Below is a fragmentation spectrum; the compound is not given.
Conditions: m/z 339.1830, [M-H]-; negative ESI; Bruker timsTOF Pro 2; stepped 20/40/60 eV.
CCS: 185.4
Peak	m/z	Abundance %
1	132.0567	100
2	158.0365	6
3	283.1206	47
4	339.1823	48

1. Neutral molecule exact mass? 340.1899
2. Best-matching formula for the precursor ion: C19H23N4O2-
3. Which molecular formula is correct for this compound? C19H24N4O2
4. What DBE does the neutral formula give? 10
5. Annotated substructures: amide, benzene ring, imidazole
6. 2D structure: Cc1noc(C)c1CCC(=O)Nc1nc2ccccc2n1C(C)(C)C
7. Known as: N-(1-tert-butyl-1H-1,3-benzodiazol-2-yl)-3-(3,5-dimethyl-1,2-oxazol-4-yl)propanamide
